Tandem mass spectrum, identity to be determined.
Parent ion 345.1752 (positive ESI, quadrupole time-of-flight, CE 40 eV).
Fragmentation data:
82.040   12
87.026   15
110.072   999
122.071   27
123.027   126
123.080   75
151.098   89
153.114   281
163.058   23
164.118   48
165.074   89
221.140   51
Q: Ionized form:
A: [M+H]+
Q: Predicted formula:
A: C18H24N4OS
Q: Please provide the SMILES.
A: CC(C)C(Sc1ccccc1)C(=O)N(C)Cc1nnc2n1CCC2
